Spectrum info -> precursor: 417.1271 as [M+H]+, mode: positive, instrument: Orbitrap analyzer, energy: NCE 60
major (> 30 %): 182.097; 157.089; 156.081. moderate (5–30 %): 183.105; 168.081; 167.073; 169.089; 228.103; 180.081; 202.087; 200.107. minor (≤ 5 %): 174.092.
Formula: C21H21FN2O4S
Smiles: CN(C1CCc2c(CC(=O)O)c3ccccc3n2C1)S(=O)(=O)c1ccc(F)cc1
